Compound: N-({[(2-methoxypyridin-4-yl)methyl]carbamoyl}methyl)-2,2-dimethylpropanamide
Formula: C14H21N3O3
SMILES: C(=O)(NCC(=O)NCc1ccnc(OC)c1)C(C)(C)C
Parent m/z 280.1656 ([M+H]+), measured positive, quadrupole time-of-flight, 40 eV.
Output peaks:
(107.061, 0.11)
(110.061, 0.31)
(122.061, 0.37)
(123.062, 0.58)
(134.048, 0.16)
(136.077, 0.25)
(137.072, 0.33)
(138.079, 0.25)
(139.087, 1.00)
(149.072, 0.08)
(151.087, 0.11)
(179.082, 0.28)
